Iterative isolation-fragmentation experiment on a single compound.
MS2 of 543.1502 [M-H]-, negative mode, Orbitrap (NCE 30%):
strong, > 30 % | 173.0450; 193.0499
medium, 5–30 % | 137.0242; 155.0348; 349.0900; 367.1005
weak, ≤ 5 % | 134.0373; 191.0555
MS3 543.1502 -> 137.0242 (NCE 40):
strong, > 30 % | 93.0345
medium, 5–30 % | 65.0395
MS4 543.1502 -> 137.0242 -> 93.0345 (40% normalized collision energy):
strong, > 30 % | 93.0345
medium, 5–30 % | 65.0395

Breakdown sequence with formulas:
C27H27O12- -(C20H22O9)-> C7H5O3- -(CO2)-> C6H5O-
Provide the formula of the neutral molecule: C27H28O12. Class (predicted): Organic oxygen compounds > Organooxygen compounds > Alcohols and polyols. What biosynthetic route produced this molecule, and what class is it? Shikimates and Phenylpropanoids > Phenylpropanoids (C6-C3) > Cinnamic acids and derivatives. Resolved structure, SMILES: COc1cc(C=CC(=O)OC2CC(O)(C(=O)O)CC(O)C2OC(=O)C=Cc2ccc(O)c(OC)c2)ccc1O. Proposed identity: 4,5-Diferuloylquinic acid. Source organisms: Artemisia annua.
